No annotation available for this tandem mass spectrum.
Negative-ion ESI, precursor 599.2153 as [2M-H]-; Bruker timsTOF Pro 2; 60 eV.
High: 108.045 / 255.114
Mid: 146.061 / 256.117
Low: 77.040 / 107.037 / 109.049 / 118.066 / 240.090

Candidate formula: C16H16N2O4
Write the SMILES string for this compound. Cn1cc(C(=O)NC(C)(C(=O)O)c2ccccc2)ccc1=O
